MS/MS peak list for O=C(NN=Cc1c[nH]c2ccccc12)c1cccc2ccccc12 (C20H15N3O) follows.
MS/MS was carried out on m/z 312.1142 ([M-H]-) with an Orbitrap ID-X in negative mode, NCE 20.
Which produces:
41.9982 3
141.0456 18
143.0612 4
312.1143 100
